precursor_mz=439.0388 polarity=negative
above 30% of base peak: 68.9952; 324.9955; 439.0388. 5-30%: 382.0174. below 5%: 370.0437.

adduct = [M-H]-
formula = C16H11ClF6N4O2
groups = benzene ring; pyrimidine; trifluoromethyl; aryl chloride
smiles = C(F)(F)(F)C1(C(F)(F)F)N=C(c2ccc(Cl)cc2)Nc2c1c(=O)n(C)c(=O)n2C
instrument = Orbitrap ID-X
collision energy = NCE 30
